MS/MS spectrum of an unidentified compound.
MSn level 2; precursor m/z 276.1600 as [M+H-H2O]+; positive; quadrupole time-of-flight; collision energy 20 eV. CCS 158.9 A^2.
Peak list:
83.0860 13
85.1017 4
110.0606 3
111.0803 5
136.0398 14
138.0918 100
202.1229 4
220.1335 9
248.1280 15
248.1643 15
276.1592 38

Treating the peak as [M+H-H2O]+ leaves a neutral of 276.1600 + 17.0033 = 293.1633 Da.
14 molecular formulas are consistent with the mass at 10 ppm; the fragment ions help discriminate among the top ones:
C9H23N7O2S -0.4 ppm, 98%
C16H23NO4 +2.0 ppm, 100%
C11H24ClN5O2 +4.9 ppm, 100%
Rather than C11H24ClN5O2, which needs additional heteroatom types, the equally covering C16H23NO4 is selected (+2.0 ppm, RDBE 6).
Taking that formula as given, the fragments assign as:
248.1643 C15H22NO2+, loss of carbon monoxide (CO)
248.1280 C14H18NO3+, loss of ethylene (C2H4)
138.0918 C8H12NO+, loss of C8H10O2
136.0398 C7H6NO2+, loss of C9H16O
83.0860 C6H11+, loss of C10H11NO3
Matched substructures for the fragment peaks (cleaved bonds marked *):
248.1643 *C(CC)(CC)CC(=O)Nc1ccccc1OCC
248.1280 *c1ccccc1NC(=O)CC(CC)(CC)C(=O)O
138.0918 *Nc1ccccc1OCC
136.0398 *Oc1ccccc1NC(*)=O
Identified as CCOc1ccccc1NC(=O)CC(CC)(CC)C(=O)O (molecular formula C16H23NO4).
